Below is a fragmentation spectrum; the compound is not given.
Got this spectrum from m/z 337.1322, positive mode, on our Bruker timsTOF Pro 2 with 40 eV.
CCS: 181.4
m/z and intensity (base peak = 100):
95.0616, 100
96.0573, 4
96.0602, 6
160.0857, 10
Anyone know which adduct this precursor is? [M+H]+
Give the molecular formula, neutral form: C15H20N4O3S
Candidate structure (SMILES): C1(NCc2cnn(C)c2)CN(S(=O)(=O)c2ccc(OC)cc2)C1
Any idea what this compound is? 1-(4-methoxybenzenesulfonyl)-N-[(1-methyl-1H-pyrazol-4-yl)methyl]azetidin-3-amine
